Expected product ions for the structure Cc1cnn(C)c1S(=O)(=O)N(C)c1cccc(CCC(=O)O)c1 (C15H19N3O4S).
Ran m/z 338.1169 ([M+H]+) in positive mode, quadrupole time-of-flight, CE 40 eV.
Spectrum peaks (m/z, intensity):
+++, above 30% of base peak: m/z 161.084 / 160.076 / 132.081
++, 5-30%: m/z 118.066 / 97.077 / 134.097 / 161.039 / 179.094
CCS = 167.0
